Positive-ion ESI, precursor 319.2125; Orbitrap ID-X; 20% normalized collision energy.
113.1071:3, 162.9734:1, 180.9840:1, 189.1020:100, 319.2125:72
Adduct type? [M+H]+
Formulas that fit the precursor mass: C17H26N4O2 (-1.1 ppm), C12H26F4N4O (+3.0 ppm), C16H30O6 (+3.1 ppm), C10H23FN10O (+3.7 ppm); 8 CHNOPSFCl formulas within 5 ppm
Based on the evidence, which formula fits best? C17H26N4O2
What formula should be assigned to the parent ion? C17H27N4O2+
For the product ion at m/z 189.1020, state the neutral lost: C6H14N2O
Structural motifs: amide, alcohol, tertiary amine, pyridine, piperidine, piperazine
Translate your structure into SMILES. O=C(c1cccnc1N1CCCCC1)N1CCN(CCO)CC1
